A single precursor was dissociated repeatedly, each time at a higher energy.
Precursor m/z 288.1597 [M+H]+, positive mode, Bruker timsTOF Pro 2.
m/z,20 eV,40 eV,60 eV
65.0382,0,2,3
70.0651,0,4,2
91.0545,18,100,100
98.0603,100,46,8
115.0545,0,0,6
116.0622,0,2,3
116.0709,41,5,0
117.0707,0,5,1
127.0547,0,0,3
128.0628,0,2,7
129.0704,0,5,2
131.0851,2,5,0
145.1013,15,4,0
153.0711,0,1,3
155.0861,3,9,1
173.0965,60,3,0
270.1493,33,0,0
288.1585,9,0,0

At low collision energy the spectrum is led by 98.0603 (C5H8NO+); at high energy, 91.0545 (C7H7+) takes over.
Which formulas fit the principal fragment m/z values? 270.1493 C17H20NO2+, 173.0965 C12H13O+, 145.1013 C11H13+, 116.0709 C5H10NO2+, 98.0603 C5H8NO+, 91.0545 C7H7+
Formula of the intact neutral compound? C17H21NO3
Identify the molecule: (1s,3s)-3-[2-(3-phenylcyclobutyl)acetamido]cyclobutane-1-carboxylic acid
SMILES: O=C(CC1CC(c2ccccc2)C1)NC1CC(C(=O)O)C1
